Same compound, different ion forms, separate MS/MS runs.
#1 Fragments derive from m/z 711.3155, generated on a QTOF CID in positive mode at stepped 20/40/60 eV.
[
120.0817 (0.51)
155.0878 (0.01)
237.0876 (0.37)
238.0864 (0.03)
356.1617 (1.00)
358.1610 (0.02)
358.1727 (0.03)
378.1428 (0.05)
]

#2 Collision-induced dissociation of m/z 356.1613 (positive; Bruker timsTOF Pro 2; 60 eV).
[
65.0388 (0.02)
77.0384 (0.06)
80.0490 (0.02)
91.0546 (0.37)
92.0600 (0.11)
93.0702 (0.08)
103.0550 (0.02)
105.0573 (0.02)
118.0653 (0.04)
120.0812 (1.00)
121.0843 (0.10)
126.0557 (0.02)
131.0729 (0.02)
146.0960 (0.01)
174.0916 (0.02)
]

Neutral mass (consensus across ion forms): 355.1541 from 711.3155 as [2M+H]+; 355.1540 from 356.1613 as [M+H]+
Candidate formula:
C19H21N3O4
Can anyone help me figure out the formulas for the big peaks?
from the [M+H]+ precursor, 120.0812 C8H10N+, 118.0653 C8H8N+, 93.0702 C7H9+, 91.0546 C7H7+, 77.0384 C6H5+
Molecule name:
4-{3-[5-(hydroxymethyl)-1,2-oxazol-3-yl]azetidine-1-carbonyl}-1-(4-methylphenyl)pyrrolidin-2-one
Connectivity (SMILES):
Cc1ccc(N2CC(C(=O)N3CC(c4cc(CO)on4)C3)CC2=O)cc1
